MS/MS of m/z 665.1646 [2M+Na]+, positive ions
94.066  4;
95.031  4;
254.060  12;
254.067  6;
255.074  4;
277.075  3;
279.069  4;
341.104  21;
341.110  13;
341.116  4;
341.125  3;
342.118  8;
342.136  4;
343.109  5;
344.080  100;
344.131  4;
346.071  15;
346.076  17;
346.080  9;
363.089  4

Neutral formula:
C15H16ClN3O3
Deduced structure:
COCC1(C(N)=O)CCCN1C(=O)c1cc(C#N)ccc1Cl
Instrument:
Bruker timsTOF Pro 2
CE:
40 eV
CCS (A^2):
243.4
